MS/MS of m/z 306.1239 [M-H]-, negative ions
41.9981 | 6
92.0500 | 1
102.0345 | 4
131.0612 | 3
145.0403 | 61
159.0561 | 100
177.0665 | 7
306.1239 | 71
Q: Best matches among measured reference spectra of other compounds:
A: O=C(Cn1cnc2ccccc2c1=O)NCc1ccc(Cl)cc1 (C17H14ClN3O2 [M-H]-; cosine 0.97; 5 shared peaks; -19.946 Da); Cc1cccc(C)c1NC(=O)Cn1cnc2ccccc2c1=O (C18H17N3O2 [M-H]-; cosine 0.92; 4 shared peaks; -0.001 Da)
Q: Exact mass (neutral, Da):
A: 307.1321
Q: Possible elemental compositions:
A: C10H21N5O4S (-0.8 ppm), C18H17N3O2 (-2.9 ppm), C11H22FN5S2 (+3.6 ppm), C10H19ClFN7O (-3.9 ppm); 15 CHNOPSFCl formulas within 5 ppm
Q: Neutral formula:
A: C18H17N3O2
Q: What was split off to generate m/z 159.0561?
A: C9H9NO
Q: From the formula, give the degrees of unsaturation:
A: 12
Q: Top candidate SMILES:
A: Cc1cc(C)cc(NC(=O)Cn2cnc3ccccc3c2=O)c1
Q: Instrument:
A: Orbitrap ID-X
Q: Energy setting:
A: NCE 20/30/60 merged
